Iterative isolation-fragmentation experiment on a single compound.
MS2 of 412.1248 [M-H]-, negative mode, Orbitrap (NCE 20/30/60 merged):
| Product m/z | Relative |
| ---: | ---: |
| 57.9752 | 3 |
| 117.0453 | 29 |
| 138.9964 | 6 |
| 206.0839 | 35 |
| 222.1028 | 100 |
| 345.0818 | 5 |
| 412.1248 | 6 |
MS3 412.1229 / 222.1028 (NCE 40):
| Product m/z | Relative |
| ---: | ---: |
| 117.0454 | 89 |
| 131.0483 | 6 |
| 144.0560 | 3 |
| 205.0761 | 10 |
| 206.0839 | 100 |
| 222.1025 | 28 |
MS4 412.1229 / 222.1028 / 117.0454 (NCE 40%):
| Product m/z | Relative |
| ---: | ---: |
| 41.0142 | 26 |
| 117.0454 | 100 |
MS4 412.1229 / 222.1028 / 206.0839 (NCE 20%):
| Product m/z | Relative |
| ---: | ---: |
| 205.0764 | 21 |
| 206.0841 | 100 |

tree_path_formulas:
C23H18N5OS-, minus C9H6N2OS gives C14H12N3-, minus C7H7N gives C7H5N2-
C23H18N5OS-, minus C9H6N2OS gives C14H12N3-, minus H2N gives C14H10N2-
formula	C23H19N5OS
smiles	O=C(Cc1csc(-n2cccc2)n1)NC(c1ccccc1)c1nc2ccccc2[nH]1
